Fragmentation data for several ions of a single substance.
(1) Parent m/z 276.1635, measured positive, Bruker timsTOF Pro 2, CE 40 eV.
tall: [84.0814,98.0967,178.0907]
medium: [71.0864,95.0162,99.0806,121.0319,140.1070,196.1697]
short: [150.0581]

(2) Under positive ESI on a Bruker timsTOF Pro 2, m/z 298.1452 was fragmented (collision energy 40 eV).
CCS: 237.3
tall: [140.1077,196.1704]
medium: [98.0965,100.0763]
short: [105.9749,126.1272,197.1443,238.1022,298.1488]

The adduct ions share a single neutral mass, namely 275.1562 from 276.1635 as [M+H]+, 275.1560 from 298.1452 as [M+Na]+.
1. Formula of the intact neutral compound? C13H25NO3S
2. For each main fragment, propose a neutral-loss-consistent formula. from the [M+H]+ precursor, 178.0907 C7H16NO2S+; 140.1070 C8H14NO+; 121.0319 C4H9O2S+; 98.0967 C6H12N+; 84.0814 C5H10N+
3. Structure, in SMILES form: CC(CS(C)(=O)=O)N(C(=O)CC(C)(C)C)C1CC1
4. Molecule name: N-cyclopropyl-N-(1-methanesulfonylpropan-2-yl)-3,3-dimethylbutanamide
